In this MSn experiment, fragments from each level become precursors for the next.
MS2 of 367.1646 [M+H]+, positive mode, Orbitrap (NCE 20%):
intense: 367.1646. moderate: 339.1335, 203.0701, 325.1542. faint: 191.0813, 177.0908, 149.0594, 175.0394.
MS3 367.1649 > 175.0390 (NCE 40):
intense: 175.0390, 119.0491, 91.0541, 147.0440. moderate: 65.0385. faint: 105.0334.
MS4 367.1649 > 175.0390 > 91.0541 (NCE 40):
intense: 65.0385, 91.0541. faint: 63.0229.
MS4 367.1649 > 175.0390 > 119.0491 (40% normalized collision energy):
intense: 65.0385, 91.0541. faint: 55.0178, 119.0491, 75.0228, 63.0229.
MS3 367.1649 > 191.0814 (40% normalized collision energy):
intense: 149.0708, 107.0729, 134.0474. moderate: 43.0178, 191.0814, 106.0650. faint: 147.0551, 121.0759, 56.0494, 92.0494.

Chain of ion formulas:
C21H23N2O4+ -(C11H16N2O)-> C10H7O3+ -(C3O3)-> C7H7+
C21H23N2O4+ -(C11H16N2O)-> C10H7O3+ -(C2O2)-> C8H7O+
C21H23N2O4+ -(C11H12O2)-> C10H11N2O2+
{"formula": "C21H22N2O4", "class": "Benzene and substituted derivatives / Anilides", "name": "5-ETHOXY-2-METHYL-N-[4-(N-METHYLACETAMIDO)PHENYL]-1-BENZOFURAN-3-CARBOXAMIDE", "smiles": "CCOc1ccc2oc(C)c(C(=O)Nc3ccc(N(C)C(C)=O)cc3)c2c1"}
